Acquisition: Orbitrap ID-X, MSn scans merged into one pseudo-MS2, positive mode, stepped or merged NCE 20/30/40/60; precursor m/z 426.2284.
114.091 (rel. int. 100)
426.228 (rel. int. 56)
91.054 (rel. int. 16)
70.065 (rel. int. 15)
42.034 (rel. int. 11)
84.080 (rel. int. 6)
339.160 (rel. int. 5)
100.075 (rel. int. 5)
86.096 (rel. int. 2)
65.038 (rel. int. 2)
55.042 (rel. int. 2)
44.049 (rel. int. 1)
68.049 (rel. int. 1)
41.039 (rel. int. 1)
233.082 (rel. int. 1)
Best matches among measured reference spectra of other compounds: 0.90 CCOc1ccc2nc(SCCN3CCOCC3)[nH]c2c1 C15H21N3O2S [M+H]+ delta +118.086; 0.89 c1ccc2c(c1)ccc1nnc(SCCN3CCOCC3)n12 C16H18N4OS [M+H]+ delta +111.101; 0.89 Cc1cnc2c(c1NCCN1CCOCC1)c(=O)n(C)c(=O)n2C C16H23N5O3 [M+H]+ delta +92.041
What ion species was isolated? [M+H]+
Exact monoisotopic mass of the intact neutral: 425.2216
What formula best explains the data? C26H27N5O
Proposed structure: Cc1c(Cc2ccccc2)c(NCCN2CCOCC2)n2c(nc3ccccc32)c1C#N
